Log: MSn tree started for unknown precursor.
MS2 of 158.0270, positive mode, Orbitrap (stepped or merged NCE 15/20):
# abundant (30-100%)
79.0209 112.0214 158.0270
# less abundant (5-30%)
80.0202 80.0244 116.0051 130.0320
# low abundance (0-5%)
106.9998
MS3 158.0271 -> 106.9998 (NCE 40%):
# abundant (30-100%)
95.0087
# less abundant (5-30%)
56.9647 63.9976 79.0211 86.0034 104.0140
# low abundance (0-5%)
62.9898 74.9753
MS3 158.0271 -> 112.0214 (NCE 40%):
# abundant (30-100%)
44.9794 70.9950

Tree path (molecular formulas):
C6H8NO2S+ -(CH2O2)-> C5H6NS+
{"adduct": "[M+H]+", "formula": "C6H7NO2S", "smiles": "Cc1nc(CC(=O)O)cs1"}
